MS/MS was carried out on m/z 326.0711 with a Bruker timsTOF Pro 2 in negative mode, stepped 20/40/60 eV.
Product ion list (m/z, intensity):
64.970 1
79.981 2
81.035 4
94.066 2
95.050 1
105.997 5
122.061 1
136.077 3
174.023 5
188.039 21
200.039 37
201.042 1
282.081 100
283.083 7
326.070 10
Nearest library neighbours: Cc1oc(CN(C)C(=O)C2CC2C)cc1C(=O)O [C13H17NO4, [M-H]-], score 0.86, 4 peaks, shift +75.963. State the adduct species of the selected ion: [M-H]-. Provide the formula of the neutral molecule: C14H17NO6S. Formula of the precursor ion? C14H16NO6S-. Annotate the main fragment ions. 282.081 C13H16NO4S-, 200.039 C8H10NO3S-, 188.039 C7H10NO3S-, 174.023 C6H8NO3S-, 105.997 C2H4NO2S-. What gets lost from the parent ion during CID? CO2 (carbon dioxide) to 282.081. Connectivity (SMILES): C(=O)(O)c1c(C)oc(C)c1S(=O)(=O)NC(C)Cc1ccco1.
